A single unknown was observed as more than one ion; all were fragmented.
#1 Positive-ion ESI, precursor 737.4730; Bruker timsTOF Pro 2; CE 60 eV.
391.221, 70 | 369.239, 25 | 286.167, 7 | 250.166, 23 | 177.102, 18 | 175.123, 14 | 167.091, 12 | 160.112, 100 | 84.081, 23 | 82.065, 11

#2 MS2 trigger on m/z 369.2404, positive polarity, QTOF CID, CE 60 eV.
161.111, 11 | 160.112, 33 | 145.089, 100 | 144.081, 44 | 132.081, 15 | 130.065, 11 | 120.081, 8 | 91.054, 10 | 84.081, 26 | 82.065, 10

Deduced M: 368.2329 from 737.4730 as [2M+H]+; 368.2331 from 369.2404 as [M+H]+.
formula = C20H28N6O
fragments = from the [M+H]+ precursor, 160.112 C11H14N+, 145.089 C10H11N+, 144.081 C10H10N+, 132.081 C9H10N+, 84.081 C5H10N+
smiles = Cc1c(C(=O)N2Cc3ccccc3N(C)CC2C)nnn1C1CCNCC1
